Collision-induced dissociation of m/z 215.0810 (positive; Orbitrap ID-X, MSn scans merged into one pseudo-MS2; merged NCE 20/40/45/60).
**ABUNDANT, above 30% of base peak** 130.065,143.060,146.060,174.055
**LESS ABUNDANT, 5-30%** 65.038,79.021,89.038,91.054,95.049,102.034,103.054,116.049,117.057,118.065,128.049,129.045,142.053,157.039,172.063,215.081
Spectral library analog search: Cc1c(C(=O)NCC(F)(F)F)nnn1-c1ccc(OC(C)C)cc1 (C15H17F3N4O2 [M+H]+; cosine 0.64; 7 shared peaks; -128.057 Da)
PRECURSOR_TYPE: [M+H-H2O]+
Which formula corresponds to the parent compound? C12H12N2O3
Label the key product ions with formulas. 157.039 C9H5N2O+, 143.060 C9H7N2+, 103.054 C8H7+, 91.054 C7H7+, 89.038 C7H5+
Substructures: carboxylic acid; methoxy; benzene ring; pyrazole
Structure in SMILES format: COc1ccc(C)cc1-n1ccc(C(=O)O)n1
